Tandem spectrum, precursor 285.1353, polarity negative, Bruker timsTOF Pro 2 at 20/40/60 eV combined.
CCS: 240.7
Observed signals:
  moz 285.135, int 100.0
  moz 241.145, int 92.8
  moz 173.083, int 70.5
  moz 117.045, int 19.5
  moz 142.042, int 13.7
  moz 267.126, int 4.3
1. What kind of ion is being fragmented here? [M-H]-
2. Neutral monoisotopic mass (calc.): 286.1430
3. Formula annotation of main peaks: 241.145 C14H17N4-; 173.083 C9H9N4-; 142.042 C8H4N3-
4. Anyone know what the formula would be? C15H18N4O2
5. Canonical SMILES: CNc1nc(N2CCCC(C(=O)O)C2)nc2ccccc12
6. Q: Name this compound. 1-[4-(methylamino)quinazolin-2-yl]piperidine-3-carboxylic acid
